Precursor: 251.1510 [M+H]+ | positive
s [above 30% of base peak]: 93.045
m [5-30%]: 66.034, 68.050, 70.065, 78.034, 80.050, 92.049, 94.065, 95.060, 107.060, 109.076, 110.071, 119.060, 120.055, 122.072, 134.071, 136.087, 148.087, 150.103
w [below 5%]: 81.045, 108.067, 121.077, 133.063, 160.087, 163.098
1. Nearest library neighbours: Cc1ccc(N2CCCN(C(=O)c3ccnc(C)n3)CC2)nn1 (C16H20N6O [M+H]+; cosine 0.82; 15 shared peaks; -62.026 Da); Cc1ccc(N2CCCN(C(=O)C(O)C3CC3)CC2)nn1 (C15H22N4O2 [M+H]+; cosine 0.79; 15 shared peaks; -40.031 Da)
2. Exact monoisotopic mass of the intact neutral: 250.1430
3. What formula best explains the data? C12H18N4O2
4. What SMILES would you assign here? COCCN1CCN(c2nccc(C)n2)CC1=O
5. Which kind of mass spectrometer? Bruker timsTOF Pro 2
6. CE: 60 eV
7. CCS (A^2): 157.9
